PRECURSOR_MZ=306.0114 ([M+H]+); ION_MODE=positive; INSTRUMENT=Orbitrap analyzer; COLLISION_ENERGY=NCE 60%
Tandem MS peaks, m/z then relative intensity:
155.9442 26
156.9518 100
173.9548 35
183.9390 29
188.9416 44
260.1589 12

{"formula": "C14H12BrNO2", "rdbe": "9", "smiles": "Cc1cccc(OC(=O)c2cncc(Br)c2)c1C"}
